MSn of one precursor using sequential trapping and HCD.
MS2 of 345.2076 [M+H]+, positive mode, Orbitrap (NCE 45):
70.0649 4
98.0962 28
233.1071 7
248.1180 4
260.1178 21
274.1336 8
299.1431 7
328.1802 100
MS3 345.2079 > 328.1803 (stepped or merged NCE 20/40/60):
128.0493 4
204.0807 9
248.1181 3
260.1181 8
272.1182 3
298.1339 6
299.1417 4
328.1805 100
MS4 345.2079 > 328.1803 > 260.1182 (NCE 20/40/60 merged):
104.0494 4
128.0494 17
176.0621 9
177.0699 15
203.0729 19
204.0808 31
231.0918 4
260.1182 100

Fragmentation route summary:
C22H25N4+ -(H3N)-> C22H22N3+ -(C5H8)-> C17H14N3+
FORMULA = C22H24N4
SMILES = NCC1CCN(c2cnc(-c3ccccc3)c(-c3ccccc3)n2)CC1
NAME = 1-(5,6-DIPHENYL-2-PYRAZINYL)-4-PIPERIDINEMETHANAMINE
